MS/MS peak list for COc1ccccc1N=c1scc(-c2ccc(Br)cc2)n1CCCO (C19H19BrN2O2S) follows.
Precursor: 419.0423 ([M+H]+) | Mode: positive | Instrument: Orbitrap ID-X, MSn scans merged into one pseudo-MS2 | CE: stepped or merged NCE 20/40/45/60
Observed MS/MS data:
104.049,13.9 / 121.010,9.0 / 132.044,4.9 / 134.018,13.7 / 149.029,40.8 / 161.029,13.5 / 163.045,6.4 / 165.024,19.6 / 174.024,6.2 / 207.071,7.2 / 226.940,10.9 / 227.948,10.9 / 239.948,24.7 / 267.979,5.4 / 285.990,22.9 / 295.974,6.3 / 312.997,15.9 / 328.974,8.0 / 361.000,35.8 / 419.042,100.0
